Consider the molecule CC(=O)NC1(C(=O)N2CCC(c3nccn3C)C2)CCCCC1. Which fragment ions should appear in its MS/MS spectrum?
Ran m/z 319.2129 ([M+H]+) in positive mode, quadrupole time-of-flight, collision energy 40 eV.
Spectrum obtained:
- abundant [above 30% of base peak]: 152.1185, 98.0970, 123.0921
- less abundant [5-30%]: 140.1074, 95.0609, 83.0609, 121.0765
- low abundance [below 5%]: 109.0767
